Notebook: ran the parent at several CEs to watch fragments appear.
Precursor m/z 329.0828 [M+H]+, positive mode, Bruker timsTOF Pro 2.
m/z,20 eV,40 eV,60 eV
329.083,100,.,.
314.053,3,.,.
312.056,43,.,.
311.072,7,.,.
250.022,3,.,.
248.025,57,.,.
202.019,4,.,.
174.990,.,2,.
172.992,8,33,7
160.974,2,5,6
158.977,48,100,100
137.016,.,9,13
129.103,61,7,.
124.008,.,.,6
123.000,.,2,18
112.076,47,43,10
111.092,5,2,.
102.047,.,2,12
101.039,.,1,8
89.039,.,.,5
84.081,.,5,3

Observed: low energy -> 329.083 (C15H19Cl2N2O2+) base peak; high energy -> 158.977 (C7H5Cl2+) base peak.
1. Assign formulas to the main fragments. 312.056 C15H16Cl2NO2+, 172.992 C8H7Cl2+, 158.977 C7H5Cl2+, 137.016 C8H6Cl+, 129.103 C6H13N2O+, 123.000 C7H4Cl+, 112.076 C6H10NO+, 102.047 C8H6+
2. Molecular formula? C15H18Cl2N2O2
3. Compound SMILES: CC1NC(=O)CCC1NC(=O)CCc1ccc(Cl)cc1Cl
